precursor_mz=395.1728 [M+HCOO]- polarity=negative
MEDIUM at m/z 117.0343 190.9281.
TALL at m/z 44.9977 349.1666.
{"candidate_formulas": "C20H22N4O2 (+0.9 ppm), C17H31FO2S2 (-1.0 ppm), C12H23F5N4O2 (+1.4 ppm), C20H30OS2 (+2.3 ppm), C18H27N2O3P (-3.8 ppm); 25 CHNOPSFCl formulas within 5 ppm", "formula": "C20H22N4O2", "precursor_ion": "C21H23N4O4-", "fragments": "349.1666 C20H21N4O2-; 117.0343 C8H5O-", "neutral_losses": "CH2O2 (formic acid from the adduct) to 349.1666", "groups": "amide, benzene ring, piperidine, furan, pyrimidine", "smiles": "Cc1cc(N2CCC(NC(=O)c3cc4ccccc4o3)CC2)nc(C)n1", "instrument": "Orbitrap ID-X", "collision_energy": "20% (normalized)"}
